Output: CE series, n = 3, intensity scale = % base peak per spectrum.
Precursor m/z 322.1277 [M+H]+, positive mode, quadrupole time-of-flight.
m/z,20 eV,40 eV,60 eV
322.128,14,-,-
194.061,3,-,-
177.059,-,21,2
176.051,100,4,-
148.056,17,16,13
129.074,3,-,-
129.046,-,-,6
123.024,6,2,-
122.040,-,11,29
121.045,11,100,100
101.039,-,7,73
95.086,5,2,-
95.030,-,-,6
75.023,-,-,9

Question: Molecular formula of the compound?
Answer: C17H20FNO2S
Question: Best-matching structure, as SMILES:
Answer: O=S(Cc1coc(-c2ccc(F)cc2)n1)CC1CCCCC1
